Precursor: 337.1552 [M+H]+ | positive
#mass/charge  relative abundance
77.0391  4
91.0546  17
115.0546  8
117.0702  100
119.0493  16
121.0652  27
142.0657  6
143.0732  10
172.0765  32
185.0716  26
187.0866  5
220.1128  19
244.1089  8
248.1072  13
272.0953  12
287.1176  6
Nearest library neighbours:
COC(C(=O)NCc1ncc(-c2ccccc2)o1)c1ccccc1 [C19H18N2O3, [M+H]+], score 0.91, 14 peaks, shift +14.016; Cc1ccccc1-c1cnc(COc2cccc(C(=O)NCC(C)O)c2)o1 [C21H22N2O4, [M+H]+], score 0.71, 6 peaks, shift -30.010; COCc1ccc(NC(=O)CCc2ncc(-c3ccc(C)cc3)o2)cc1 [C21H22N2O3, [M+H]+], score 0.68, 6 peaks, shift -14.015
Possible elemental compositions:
C20H20N2O3 (+1.6 ppm), C17H27ClF2S (-3.2 ppm), C13H25N2O6P (+8.6 ppm), C18H19F3N2O (+8.9 ppm), C16H16N8O (+9.6 ppm); 51 CHNOPSFCl formulas within 10 ppm
Identify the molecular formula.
C20H20N2O3
Number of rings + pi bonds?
12
List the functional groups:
amide; methoxy; benzene ring
Can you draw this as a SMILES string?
COC(C(=O)NCc1ncc(-c2ccc(C)cc2)o1)c1ccccc1
Instrument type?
Bruker timsTOF Pro 2
CE:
40 eV
CCS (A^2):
186.8
